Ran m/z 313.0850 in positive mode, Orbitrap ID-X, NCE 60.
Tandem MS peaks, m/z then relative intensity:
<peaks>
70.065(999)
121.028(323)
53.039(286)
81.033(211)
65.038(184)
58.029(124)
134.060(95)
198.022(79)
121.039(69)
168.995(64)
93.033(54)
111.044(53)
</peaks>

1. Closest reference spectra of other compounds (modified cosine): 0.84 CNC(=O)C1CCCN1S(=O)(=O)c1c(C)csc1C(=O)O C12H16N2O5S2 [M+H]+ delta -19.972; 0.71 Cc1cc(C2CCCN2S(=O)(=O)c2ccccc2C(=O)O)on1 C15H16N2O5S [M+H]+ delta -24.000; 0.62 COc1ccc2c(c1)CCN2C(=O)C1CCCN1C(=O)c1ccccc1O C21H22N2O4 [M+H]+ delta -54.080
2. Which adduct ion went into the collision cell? [M+H]+
3. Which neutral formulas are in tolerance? C16H13ClN4O (-0.2 ppm), C13H16N2O5S (-0.9 ppm), C10H18Cl2F4N2 (-1.9 ppm), C9H10ClFN10 (+4.7 ppm), C19H11F3O (+4.9 ppm); 33 CHNOPSFCl formulas within 5 ppm
4. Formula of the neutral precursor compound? C13H16N2O5S
5. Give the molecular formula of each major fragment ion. 121.028 C7H5O2+; 70.065 C4H8N+; 53.039 C4H5+
6. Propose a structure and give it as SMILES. OC(=O)c1ccccc1S(=O)(=O)N1CCCC1C(=O)NC
